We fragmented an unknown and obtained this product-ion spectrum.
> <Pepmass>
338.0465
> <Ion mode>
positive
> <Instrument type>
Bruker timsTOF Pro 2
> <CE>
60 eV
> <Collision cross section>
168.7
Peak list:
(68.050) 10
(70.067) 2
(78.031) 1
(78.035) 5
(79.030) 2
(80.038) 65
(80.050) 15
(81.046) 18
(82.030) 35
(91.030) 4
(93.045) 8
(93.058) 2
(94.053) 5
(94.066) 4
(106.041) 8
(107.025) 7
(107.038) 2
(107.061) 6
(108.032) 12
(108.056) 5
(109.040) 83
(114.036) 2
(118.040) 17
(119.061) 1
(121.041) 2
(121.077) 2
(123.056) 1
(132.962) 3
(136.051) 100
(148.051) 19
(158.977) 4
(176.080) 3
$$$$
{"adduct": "[M+H]+", "fragments": "148.051 C7H6N3O+; 136.051 C6H6N3O+; 118.040 C6H4N3+; 109.040 C5H5N2O+; 82.030 C4H4NO+; 81.046 C4H5N2+; 80.050 C5H6N+; 80.038 C4H4N2+", "formula": "C15H13Cl2N3O2", "rdbe": "10", "groups": "amide; benzene ring; pyrrolidine; aryl chloride", "smiles": "O=C(c1ccnnc1)N1CCC(Oc2ccc(Cl)c(Cl)c2)C1"}
